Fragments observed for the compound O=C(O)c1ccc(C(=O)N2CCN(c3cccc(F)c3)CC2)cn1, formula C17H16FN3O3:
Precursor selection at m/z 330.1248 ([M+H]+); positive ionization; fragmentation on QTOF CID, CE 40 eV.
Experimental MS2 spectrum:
78.034; 42 "C5H4N+" | 106.029; 41 "C6H4NO+" | 120.045; 29 | 122.024; 20 "C6H4NO2+" | 122.040; 22 "C7H5FN+" | 136.056; 12 "C8H7FN+" | 137.064; 35 "C8H8FN+" | 138.072; 40 "C8H9FN+" | 147.056; 30 "C8H7N2O+" | 150.019; 32 "C7H4NO3+" | 150.072; 62 "C9H9FN+" | 164.087; 12 "C10H11FN+" | 165.082; 12 "C9H10FN2+" | 179.098; 13 "C10H12FN2+" | 207.093; 100 "C11H12FN2O+" | 284.120; 13 "C16H15FN3O+"
Collision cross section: 178.7
